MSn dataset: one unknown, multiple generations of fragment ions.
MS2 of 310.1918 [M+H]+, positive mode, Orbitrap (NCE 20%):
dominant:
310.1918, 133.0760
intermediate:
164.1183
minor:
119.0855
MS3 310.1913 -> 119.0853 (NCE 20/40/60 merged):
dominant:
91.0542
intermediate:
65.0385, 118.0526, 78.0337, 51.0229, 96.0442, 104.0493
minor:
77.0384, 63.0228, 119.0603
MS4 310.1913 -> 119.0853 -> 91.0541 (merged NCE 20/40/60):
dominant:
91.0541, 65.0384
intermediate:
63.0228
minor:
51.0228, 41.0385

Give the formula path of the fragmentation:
C19H24N3O+ -(C10H13N3O)-> C9H11+ -(C2H4)-> C7H7+
FORMULA	C19H23N3O
SMILES	c1cccc(N2CC(N(C)C(=O)C(CC)c3ccccc3)C2)n1
